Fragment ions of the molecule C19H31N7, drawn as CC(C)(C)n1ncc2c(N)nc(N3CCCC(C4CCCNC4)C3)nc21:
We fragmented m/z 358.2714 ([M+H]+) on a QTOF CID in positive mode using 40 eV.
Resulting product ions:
[302.2090,100.0] C15H24N7+
[152.1445,11.5] C10H18N+
[163.0735,5.8] C6H7N6+
[151.0739,4.3]
[358.2726,3.4] C19H32N7+
[177.0891,2.7] C7H9N6+
[285.1827,2.5] C15H21N6+
